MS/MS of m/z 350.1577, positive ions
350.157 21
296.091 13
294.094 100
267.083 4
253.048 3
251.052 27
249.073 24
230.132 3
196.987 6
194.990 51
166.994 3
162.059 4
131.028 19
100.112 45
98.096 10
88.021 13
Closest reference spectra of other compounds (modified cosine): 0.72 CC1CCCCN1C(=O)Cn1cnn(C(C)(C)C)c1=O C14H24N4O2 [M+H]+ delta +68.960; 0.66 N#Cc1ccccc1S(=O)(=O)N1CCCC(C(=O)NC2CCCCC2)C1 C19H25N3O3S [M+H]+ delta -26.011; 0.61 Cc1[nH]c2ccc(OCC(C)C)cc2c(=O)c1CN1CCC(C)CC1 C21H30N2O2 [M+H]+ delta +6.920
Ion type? [M+H]+
Formulas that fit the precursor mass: C22H23NOS (+1.1 ppm), C17H18F3N5 (-2.9 ppm), C14H27N3O3S2 (+3.0 ppm), C14H22ClF2N5O (+6.7 ppm), C12H26F3N3OS2 (+10.0 ppm); 55 CHNOPSFCl formulas within 10 ppm
Top-ranked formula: C14H27N3O3S2
What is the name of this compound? N-tert-butyl-3-[(3-methylpiperidin-1-yl)sulfonyl]-1,3-thiazolidine-4-carboxamide
Structure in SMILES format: C1(C)CCCN(S(=O)(=O)N2CSCC2C(=O)NC(C)(C)C)C1
Which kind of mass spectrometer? Bruker timsTOF Pro 2
Which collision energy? 20 eV
CCS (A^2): 177.4
